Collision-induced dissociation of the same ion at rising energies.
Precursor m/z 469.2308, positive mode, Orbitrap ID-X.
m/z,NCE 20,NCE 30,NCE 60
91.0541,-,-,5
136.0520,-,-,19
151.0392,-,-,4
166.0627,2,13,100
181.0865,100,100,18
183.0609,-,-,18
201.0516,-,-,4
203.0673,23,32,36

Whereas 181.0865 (C10H13O3+) is the most intense fragment under gentle conditions, 166.0627 (C9H10O3+) prevails under harsh ones.
Adduct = [M+H]+
Fragments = 203.0673 C13H9F2+; 183.0609 C13H8F+; 181.0865 C10H13O3+; 166.0627 C9H10O3+; 136.0520 C8H8O2+
Formula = C27H30F2N2O3
Name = lomerizine
Smiles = COc1ccc(CN2CCN(C(c3ccc(F)cc3)c3ccc(F)cc3)CC2)c(OC)c1OC
